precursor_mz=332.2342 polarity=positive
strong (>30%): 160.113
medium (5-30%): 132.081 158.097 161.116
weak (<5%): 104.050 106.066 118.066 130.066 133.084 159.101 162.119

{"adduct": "[M+H]+", "formula": "C19H29N3O2", "fragments": "160.113 C11H14N+, 158.097 C11H12N+, 132.081 C9H10N+", "smiles": "CN(CC(O)CN1CCCC1=O)C1CCCN(c2ccccc2)C1", "instrument": "Bruker timsTOF Pro 2", "collision_energy": "40 eV", "ccs": "178.2"}
